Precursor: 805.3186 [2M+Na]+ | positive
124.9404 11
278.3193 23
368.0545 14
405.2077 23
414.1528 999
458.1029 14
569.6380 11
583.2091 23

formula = C21H21N5O3
smiles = CCC(=O)Nc1cccc(C(=O)Nc2cc(C(N)=O)ccc2-n2cc(C)cn2)c1
name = 4-(4-methyl-1H-pyrazol-1-yl)-3-(3-propanamidobenzamido)benzamide
instrument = Bruker timsTOF Pro 2
collision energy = stepped 20/40/60 eV
ccs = 228.2
